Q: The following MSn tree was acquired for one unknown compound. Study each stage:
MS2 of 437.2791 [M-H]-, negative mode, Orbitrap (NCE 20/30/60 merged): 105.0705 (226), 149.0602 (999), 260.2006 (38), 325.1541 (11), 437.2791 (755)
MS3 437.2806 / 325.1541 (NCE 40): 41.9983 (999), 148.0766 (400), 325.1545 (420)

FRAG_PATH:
C27H37N2O3-, minus C8H16 gives C19H21N2O3-
Formula: C27H38N2O3
Class: Benzene and substituted derivatives / Benzoic acids and derivatives
Name: Veledimex
Smiles: O=C(c1cc(C)cc(C)c1)N(NC(=O)c1cccc(OC)c1CC)C(CCC)C(C)(C)C
